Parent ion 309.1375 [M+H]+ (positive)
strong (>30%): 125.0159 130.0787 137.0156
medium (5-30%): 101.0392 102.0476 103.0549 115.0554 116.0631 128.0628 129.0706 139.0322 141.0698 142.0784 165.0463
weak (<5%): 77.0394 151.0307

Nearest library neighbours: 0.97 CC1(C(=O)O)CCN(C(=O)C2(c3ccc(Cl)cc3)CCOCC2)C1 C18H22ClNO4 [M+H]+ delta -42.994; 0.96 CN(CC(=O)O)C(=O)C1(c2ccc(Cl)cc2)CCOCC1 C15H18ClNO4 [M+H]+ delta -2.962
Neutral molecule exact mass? 308.1292
Formulas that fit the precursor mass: C16H21ClN2O2 (+3.5 ppm), C15H21N2O3P (+4.0 ppm), C17H16N4O2 (+9.4 ppm); 36 CHNOPSFCl formulas within 10 ppm
Which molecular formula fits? C16H21ClN2O2
Fragment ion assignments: 137.0156 C8H6Cl+, 130.0787 C10H10+, 129.0706 C10H9+, 125.0159 C7H6Cl+, 115.0554 C9H7+
rdbe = 7
Best-matching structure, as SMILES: NC1CCN(C(=O)C2(c3ccc(Cl)cc3)CCOCC2)C1
MS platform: Bruker timsTOF Pro 2
Which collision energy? 60 eV
